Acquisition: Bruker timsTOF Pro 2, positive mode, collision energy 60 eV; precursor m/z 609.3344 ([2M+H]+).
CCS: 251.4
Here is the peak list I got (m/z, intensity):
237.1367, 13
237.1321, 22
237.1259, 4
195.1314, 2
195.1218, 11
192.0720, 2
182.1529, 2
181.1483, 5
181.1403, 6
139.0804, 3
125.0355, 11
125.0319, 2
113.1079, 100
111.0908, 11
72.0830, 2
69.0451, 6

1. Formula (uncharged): C14H20N6O2
2. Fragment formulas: 125.0355 C5H5N2O2+; 113.1079 C6H13N2+; 111.0908 C6H11N2+; 69.0451 C3H5N2+
3. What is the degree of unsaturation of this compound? 8
4. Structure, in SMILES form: N1(CC)CCN(C(=O)Nc2cc(C)on2)CC1c1ncc[nH]1
